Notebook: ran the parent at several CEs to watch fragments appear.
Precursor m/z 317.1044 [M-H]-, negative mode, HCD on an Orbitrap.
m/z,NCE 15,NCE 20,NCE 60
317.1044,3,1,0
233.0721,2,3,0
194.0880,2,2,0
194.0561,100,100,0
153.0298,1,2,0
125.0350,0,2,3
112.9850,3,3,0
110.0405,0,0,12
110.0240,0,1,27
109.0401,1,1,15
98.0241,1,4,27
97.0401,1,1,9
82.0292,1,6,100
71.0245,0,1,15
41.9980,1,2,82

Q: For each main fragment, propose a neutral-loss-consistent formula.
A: 110.0405 C6H5FN-; 110.0240 C5H4NO2-; 109.0401 C5H5N2O-; 98.0241 C4H4NO2-; 82.0292 C4H4NO-; 71.0245 C2H3N2O-; 41.9980 CNO-
Q: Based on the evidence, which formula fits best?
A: C15H15FN4O3
Q: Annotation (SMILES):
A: Cc1noc(CNC(=O)C2CC(=O)N(c3ccc(F)cc3)C2)n1
